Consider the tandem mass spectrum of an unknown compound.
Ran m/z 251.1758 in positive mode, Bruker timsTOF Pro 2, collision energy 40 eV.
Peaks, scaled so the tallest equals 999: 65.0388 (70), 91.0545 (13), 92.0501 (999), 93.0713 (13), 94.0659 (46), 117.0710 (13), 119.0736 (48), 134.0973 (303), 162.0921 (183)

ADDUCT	[M+H]+
FORMULA	C14H22N2O2
SMILES	CCC(CO)NC(=O)c1cccc(NC(C)C)c1
NAME	N-(1-hydroxybutan-2-yl)-3-[(propan-2-yl)amino]benzamide
